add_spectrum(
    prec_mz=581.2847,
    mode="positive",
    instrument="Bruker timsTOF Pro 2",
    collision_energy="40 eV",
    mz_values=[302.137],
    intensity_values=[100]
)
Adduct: [2M+Na]+
Formula: C15H21NO4
